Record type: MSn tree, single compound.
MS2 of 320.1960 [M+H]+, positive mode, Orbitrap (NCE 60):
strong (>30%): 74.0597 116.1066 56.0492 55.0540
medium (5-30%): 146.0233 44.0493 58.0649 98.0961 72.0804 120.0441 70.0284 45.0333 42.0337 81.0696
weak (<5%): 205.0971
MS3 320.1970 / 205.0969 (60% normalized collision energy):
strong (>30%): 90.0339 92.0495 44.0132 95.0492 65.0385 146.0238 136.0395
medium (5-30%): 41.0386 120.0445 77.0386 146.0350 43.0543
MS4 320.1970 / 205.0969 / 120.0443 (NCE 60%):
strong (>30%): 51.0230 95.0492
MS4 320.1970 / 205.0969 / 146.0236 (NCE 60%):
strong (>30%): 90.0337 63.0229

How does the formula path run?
C17H26N3O3+, minus C6H13NO gives C11H13N2O2+, minus C4H7NO gives C7H6NO+
C17H26N3O3+, minus C6H13NO gives C11H13N2O2+, minus C3H9N gives C8H4NO2+
What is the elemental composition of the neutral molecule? C17H25N3O3. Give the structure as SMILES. CCCNC(=O)c1cccc(NC(=O)N2CCOCC(C)C2)c1.
